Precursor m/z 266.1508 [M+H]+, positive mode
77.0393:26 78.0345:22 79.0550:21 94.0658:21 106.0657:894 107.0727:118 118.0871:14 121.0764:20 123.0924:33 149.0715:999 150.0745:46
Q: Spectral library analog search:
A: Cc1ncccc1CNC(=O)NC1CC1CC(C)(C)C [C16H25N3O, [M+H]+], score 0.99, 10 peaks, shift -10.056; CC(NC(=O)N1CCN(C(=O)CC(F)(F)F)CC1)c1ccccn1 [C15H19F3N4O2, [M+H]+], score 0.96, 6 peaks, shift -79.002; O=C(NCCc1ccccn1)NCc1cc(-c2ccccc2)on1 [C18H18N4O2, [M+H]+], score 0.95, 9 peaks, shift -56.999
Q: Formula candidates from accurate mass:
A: C13H19N3O3 (+3.3 ppm), C12H24ClNO3 (-3.6 ppm), C13H19F4N (-6.9 ppm); 11 CHNOPSFCl formulas within 10 ppm
Q: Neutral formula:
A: C13H19N3O3
Q: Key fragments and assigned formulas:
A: 149.0715 C8H9N2O+; 123.0924 C7H11N2+; 106.0657 C7H8N+
Q: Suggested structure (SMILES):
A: Cc1ncccc1CNC(=O)NCC1COCCO1
Q: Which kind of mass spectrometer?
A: Bruker timsTOF Pro 2
Q: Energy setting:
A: 40 eV
Q: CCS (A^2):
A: 166.4
